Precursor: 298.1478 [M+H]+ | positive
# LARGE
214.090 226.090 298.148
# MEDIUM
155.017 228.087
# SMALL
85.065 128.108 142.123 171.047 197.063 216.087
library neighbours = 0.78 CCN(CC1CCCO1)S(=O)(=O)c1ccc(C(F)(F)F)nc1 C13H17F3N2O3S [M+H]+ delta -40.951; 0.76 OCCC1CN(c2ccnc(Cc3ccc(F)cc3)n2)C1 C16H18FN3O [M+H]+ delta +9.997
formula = C15H23NO3S
precursor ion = C15H24NO3S+
fragments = 226.090 C11H16NO2S+; 214.090 C10H16NO2S+; 197.063 C10H13O2S+; 155.017 C7H7O2S+; 85.065 C5H9O+
smiles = Cc1ccc(S(=O)(=O)CC(C)NC2CCOCC2)cc1
instrument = Bruker timsTOF Pro 2
collision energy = 20 eV
ccs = 170.4
